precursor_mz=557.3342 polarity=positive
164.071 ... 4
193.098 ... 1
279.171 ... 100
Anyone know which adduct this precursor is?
[2M+H]+
What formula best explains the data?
C15H22N2O3
Interpreted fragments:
279.171 C15H23N2O3+; 164.071 C9H10NO2+
Degree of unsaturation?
6
Deduced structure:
CC(C)c1cc(C(=O)N2CCC(O)C2(C)C)cc(O)n1
Best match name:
4-(3-hydroxy-2,2-dimethylpyrrolidine-1-carbonyl)-6-(propan-2-yl)pyridin-2-ol
MS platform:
Bruker timsTOF Pro 2
Collision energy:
20/40/60 eV combined
Collision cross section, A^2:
245.4
